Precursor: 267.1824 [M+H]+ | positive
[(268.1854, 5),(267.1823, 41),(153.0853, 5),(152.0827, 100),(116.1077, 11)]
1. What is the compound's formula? C13H22N4O2
2. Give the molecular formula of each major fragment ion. 152.0827 C7H10N3O+, 116.1077 C6H14NO+
3. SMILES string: Cc1nn(C)c(C)c1NC(=O)N1CCCOC(C)C1
4. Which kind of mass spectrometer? Bruker timsTOF Pro 2
5. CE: 20 eV
6. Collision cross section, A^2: 166.9
